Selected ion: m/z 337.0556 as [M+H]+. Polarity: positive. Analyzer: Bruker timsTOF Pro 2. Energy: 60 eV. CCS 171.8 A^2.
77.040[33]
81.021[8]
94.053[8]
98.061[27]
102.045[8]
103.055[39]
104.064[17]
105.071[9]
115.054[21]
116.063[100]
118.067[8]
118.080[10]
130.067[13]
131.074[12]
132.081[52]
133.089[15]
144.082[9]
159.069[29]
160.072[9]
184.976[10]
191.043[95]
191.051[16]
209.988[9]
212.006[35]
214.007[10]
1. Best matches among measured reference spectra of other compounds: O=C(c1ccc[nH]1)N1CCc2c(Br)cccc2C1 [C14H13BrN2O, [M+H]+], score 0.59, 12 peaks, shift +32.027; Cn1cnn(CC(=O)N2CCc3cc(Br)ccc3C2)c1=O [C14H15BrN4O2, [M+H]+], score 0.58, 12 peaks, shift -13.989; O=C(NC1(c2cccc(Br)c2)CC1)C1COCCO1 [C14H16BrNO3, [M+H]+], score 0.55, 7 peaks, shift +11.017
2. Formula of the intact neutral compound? C15H17BrN2O2
3. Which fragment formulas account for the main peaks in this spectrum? 132.081 C9H10N+, 116.063 C9H8+, 103.055 C8H7+
4. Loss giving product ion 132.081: C6H8BrNO2
5. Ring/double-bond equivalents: 8
6. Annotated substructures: amide, lactam, benzene ring, aryl bromide
7. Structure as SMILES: O=C1CCC(C(=O)N2CCc3c(Br)cccc3C2)CN1
